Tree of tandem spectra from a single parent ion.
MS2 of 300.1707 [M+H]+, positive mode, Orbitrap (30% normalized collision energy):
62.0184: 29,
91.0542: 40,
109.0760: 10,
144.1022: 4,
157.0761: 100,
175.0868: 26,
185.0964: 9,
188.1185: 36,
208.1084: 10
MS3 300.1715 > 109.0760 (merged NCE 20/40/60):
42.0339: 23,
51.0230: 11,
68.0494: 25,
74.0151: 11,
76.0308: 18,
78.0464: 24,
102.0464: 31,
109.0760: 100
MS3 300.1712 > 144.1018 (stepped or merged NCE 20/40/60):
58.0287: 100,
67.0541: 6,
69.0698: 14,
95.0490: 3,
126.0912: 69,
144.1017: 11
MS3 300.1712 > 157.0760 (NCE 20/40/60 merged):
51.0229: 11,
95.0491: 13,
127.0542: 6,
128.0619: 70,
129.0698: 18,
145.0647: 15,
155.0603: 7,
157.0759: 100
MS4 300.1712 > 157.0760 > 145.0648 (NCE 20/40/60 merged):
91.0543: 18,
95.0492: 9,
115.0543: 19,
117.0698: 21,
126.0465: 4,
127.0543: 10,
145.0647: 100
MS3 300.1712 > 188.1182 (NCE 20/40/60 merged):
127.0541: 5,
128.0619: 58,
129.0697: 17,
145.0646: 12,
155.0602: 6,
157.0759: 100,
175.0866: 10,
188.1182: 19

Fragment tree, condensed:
C17H22N3O2+ -(C10H8N2)-> C7H14NO2+
C17H22N3O2+ -(C7H13NO2)-> C10H9N2+
C17H22N3O2+ -(C6H8O2)-> C11H14N3+
- Deduce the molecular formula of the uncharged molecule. C17H21N3O2
- Give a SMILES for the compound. CN(Cc1cc(-c2ccccc2)n[nH]1)C(=O)C1(O)CCCC1
